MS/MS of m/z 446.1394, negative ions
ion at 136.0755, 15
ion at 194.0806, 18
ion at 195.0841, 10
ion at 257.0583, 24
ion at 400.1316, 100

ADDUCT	[M+HCOO]-
FORMULA	C20H23N3O4S
SMILES	c1(S(=O)(=O)NCCc2c[nH]c3ccccc23)cc(NC(C)=O)ccc1OCC
INSTRUMENT	Orbitrap ID-X
COLLISION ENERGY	20% (normalized)
